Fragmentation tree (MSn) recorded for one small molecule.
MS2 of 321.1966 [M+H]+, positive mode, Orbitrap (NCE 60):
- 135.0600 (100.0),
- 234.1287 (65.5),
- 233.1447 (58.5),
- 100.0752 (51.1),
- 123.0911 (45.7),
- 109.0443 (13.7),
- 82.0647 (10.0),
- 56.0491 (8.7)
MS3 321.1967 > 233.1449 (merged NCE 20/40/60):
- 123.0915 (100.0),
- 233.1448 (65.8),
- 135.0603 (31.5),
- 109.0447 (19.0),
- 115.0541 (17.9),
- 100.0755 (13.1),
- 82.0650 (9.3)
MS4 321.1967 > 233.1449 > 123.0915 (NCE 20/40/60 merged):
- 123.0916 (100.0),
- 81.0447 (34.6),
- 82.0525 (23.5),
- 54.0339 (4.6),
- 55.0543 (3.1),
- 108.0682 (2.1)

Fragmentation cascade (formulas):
C18H26FN2O2+ -(C4H8O2)-> C14H18FN2+ -(C7H7F)-> C7H11N2+
{"formula": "C18H25FN2O2", "smiles": "CC(C)C(=O)NCC(Cc1cccc(F)c1)N1CCCCC1=O"}
